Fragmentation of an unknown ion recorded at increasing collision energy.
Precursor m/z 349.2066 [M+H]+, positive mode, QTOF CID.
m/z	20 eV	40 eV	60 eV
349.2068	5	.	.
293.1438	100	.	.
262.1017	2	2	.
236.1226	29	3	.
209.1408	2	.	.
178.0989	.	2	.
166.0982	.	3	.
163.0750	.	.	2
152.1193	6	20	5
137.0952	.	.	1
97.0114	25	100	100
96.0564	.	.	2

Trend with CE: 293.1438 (C14H21N4OS+) dominant early, 97.0114 (C5H5S+) dominant late.
Q: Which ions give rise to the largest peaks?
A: 293.1438 C14H21N4OS+; 97.0114 C5H5S+
Q: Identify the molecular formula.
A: C18H28N4OS
Q: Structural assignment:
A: CN(Cc1cccs1)C(=O)Nc1cc(C(C)(C)C)nn1C(C)(C)C
